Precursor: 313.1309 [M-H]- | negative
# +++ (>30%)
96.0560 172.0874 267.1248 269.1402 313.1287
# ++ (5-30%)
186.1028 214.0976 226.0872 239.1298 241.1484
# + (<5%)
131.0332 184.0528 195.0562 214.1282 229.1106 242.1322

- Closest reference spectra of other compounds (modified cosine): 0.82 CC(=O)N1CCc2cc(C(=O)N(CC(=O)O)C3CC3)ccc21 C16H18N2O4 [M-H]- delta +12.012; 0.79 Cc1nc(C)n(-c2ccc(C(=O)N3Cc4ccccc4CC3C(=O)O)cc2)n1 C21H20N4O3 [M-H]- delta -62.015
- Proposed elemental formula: C16H18N4O3
- Fragment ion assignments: 269.1402 C15H17N4O-; 267.1248 C15H15N4O-; 214.0976 C12H12N3O-; 172.0874 C10H10N3-; 96.0560 C4H6N3-
- Common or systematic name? 2-{N-cyclopropyl-1-[4-(3,5-dimethyl-1H-1,2,4-triazol-1-yl)phenyl]formamido}acetic acid
- Report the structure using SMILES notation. Cc1nc(C)n(-c2ccc(C(=O)N(CC(=O)O)C3CC3)cc2)n1
- Which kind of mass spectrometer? Bruker timsTOF Pro 2
- Energy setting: stepped 20/40/60 eV
- Collision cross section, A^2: 190.4
